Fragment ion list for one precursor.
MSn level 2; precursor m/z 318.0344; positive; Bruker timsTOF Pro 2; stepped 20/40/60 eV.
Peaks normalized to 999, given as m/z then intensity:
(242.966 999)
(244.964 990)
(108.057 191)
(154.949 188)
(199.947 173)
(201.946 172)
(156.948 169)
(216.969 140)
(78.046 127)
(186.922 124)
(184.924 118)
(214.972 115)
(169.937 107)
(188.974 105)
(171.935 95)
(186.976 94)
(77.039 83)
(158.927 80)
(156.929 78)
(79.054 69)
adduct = [M+H]+
formula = C12H16BrNO4
groups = amide, alcohol, methoxy, benzene ring, aryl bromide
smiles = COc1cc(C(=O)NCCCO)cc(OC)c1Br
